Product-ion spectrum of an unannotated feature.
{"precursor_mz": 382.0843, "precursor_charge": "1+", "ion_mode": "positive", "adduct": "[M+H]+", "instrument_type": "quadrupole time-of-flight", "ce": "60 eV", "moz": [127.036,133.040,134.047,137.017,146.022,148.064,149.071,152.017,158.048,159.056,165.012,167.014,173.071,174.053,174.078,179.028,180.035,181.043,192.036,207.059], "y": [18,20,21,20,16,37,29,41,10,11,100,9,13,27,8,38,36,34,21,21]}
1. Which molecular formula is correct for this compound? C17H14F3N3O2S
2. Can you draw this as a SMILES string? COc1ccc2nc(SC(C)C(=O)Nc3ccc(F)c(F)c3F)[nH]c2c1
